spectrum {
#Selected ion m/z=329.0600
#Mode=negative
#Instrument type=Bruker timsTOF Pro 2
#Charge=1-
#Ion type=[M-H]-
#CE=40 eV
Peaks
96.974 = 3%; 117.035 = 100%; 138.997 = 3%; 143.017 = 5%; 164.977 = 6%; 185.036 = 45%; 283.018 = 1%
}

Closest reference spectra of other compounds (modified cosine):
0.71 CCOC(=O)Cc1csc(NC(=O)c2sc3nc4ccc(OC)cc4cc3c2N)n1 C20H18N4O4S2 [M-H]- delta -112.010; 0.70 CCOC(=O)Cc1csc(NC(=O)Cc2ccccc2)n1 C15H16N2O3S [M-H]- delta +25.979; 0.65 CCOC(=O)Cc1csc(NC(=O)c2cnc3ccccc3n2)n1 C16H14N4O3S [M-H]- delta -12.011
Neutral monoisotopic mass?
330.0674
Formula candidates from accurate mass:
C19H11ClN4 (+0.2 ppm), C16H14N2O4S (-0.5 ppm), C10H17Cl2FN4O3 (+3.3 ppm), C13H15ClF4O3 (+8.2 ppm); 94 CHNOPSFCl formulas within 10 ppm
Q: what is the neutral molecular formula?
C16H14N2O4S
Which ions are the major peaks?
164.977 C6HN2O2S-; 117.035 C8H5O-
Detected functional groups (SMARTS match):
ester, amide, benzene ring, furan, thiazole
Structure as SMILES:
CCOC(=O)Cc1csc(NC(=O)c2cc3ccccc3o2)n1
